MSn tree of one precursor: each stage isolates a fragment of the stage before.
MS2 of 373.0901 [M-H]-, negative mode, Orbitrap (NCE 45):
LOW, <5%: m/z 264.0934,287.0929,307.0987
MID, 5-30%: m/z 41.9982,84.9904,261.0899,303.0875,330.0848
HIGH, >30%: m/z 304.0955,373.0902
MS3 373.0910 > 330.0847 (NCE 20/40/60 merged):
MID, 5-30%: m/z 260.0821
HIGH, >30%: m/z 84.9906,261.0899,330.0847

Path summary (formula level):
C18H12F3N4O2- -(CHNO)-> C17H11F3N3O-
Give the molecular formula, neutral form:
C18H13F3N4O2
Molecule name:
GNF-2
Resolved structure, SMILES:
c1cc(OC(F)(F)F)ccc1Nc1cc(-c2cccc(C(N)=O)c2)ncn1
